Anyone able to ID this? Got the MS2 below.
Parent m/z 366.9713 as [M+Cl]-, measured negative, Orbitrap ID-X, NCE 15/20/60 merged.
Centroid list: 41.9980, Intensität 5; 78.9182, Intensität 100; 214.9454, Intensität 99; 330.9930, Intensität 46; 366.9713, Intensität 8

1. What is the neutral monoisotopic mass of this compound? 332.0008
2. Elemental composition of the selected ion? C11H13BrClN2O5-
3. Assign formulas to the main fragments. 330.9930 C11H12BrN2O5-, 214.9454 C6H4BrN2O2-, 78.9182 Br-, 41.9980 CNO-
4. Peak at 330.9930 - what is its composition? C11H12BrN2O5-
5. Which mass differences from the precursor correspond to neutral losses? ClH (hydrogen chloride) to 330.9930
6. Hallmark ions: 78.9182 = bromide, 41.9980 = cyanate
7. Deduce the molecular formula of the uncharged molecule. C11H13BrN2O5
8. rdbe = 6
9. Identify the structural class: Pyrimidine nucleosides / Pyrimidine 2-deoxyribonucleosides
10. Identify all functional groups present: alcohol, pyrimidine
11. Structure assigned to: Brivudine
12. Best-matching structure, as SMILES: O=c1[nH]c(=O)n(C2CC(O)C(CO)O2)cc1C=CBr
